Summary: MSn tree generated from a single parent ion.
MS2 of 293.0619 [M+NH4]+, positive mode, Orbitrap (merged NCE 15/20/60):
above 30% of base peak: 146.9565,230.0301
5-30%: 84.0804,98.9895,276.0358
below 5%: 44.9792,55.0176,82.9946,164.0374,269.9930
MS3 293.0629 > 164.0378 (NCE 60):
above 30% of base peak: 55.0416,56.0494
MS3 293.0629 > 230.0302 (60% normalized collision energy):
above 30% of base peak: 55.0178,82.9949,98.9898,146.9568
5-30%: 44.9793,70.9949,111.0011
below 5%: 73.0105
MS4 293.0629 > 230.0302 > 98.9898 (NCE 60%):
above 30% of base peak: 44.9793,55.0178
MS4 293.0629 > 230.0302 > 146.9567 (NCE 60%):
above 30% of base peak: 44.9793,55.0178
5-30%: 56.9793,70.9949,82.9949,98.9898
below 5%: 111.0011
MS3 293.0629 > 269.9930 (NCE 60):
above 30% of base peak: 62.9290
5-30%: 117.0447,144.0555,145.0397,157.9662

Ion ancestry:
C10H17N2O4S2+ -(C5H7NOS)-> C5H10NO3S+
C10H17N2O4S2+ -(CH5NO2)-> C9H12NO2S2+ -(C5H9N)-> C4H3O2S2+
formula: C10H13NO4S2
smiles: C(=O)(O)C1CCCCN1S(=O)(=O)c1cccs1
name: 1-(thiophene-2-sulfonyl)piperidine-2-carboxylic acid
